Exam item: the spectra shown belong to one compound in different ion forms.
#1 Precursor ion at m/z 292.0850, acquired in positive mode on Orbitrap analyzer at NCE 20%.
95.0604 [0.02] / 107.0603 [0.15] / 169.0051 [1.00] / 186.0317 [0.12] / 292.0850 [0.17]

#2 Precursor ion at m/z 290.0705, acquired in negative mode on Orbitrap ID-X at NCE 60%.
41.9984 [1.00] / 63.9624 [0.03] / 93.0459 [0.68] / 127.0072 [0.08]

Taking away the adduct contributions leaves 291.0777 from 292.0850 as [M+H]+, 291.0778 from 290.0705 as [M-H]-.
1. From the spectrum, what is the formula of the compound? C14H14ClN3O2
2. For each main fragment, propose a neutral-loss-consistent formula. from the [M-H]- precursor, 93.0459 C5H5N2-, 41.9984 CNO-
3. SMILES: c12[nH]cnc1CCN(C(=O)c1ccc(Cl)cc1OC)C2
4. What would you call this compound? 5-(4-CHLORO-2-METHOXYBENZOYL)-4,5,6,7-TETRAHYDRO-1H-IMIDAZO[4,5-C]PYRIDINE
